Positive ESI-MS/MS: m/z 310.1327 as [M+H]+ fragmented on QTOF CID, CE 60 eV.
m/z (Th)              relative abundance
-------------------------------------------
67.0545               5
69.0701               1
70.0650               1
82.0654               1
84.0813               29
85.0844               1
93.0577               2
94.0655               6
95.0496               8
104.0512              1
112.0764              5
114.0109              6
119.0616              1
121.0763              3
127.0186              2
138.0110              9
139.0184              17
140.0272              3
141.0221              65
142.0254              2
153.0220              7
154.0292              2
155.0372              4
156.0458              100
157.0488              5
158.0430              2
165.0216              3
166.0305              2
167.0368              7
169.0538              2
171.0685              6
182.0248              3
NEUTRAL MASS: 309.1244
CANDIDATE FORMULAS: C15H20ClN3O2 (+3.3 ppm), C21H15N3 (-3.8 ppm), C9H20F4N3O2P (+8.1 ppm), C9H19N5O7 (-9.8 ppm); 35 CHNOPSFCl formulas within 10 ppm
FORMULA: C15H20ClN3O2
FRAGMENTS: 156.0458 C10H6NO+, 138.0110 C7H5ClN+, 84.0813 C5H10N+
SMILES: CN(C)c1c(Cl)cccc1NC(=O)C1CCCCC(=O)N1
NAME: N-[3-chloro-2-(dimethylamino)phenyl]-7-oxoazepane-2-carboxamide
